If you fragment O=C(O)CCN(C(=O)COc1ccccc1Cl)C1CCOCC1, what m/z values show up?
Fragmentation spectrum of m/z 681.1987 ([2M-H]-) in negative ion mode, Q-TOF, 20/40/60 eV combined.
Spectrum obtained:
340.0968; 999
268.0737; 45
172.0992; 60
126.9959; 847
